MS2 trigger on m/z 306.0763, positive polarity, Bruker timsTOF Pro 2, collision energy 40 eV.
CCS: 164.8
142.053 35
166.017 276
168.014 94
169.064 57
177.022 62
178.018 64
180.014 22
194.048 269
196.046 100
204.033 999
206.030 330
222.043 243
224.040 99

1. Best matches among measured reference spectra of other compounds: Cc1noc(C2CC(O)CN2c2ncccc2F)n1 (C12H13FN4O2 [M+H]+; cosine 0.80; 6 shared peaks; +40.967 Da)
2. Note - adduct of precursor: [M+H]+
3. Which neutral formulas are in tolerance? C18H11NO4 (+0.7 ppm), C13H12ClN5O2 (+3.5 ppm), C16H8FN5O (-7.4 ppm), C8H10ClF2N9 (-8.4 ppm); 59 CHNOPSFCl formulas within 10 ppm
4. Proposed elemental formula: C13H12ClN5O2
5. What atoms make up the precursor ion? C13H13ClN5O2+
6. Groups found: alcohol, nitrile, pyridine, pyrrolidine, aryl chloride
7. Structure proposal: Cc1noc(C2CC(O)CN2c2ccc(Cl)c(C#N)n2)n1
